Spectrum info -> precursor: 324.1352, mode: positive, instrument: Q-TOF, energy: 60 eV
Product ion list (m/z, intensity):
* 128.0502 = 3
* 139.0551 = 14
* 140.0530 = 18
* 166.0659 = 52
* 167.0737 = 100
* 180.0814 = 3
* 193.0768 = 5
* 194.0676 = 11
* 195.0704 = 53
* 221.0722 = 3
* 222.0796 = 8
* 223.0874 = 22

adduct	[M+H]+
formula	C18H17N3O3
smiles	N(C)C(=O)CN(C)C(=O)c1cc(-c2ccco2)nc2ccccc12
